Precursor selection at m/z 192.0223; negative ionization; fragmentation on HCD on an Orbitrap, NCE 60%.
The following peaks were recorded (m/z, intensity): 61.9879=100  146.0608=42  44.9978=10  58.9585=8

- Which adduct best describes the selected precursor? [M-H]-
- Formula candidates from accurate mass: C10H8ClNO (+0.7 ppm), C9H8NO2P (+1.6 ppm), C5H5F2N3O3 (-1.7 ppm), C6H9FNO3P (-4.3 ppm); 5 CHNOPSFCl formulas within 5 ppm
- What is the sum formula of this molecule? C10H8ClNO
- Double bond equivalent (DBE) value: 7
